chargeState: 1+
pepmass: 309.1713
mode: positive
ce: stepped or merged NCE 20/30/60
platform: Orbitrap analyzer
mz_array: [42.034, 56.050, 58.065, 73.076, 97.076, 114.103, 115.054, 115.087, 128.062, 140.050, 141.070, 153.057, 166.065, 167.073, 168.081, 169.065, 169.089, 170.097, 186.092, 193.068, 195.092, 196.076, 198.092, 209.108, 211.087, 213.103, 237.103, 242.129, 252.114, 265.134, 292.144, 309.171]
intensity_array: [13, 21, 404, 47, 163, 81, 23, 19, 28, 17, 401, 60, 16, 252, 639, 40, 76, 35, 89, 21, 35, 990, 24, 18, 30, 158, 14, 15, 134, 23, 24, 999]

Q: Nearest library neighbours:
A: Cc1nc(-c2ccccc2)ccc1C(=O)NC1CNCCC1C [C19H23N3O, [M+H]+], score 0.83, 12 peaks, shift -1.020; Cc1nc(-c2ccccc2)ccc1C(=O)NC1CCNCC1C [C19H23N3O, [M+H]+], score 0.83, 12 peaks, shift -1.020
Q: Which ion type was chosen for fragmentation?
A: [M+H]+
Q: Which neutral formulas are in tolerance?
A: C18H20N4O (+1.0 ppm), C8H18F2N10O (+2.3 ppm), C10H24N6O3S (+3.1 ppm); 12 CHNOPSFCl formulas within 5 ppm
Q: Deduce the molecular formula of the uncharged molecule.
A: C18H20N4O
Q: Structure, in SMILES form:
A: CNC(C)Cc1noc(-c2ccc(-c3ccccc3)nc2C)n1
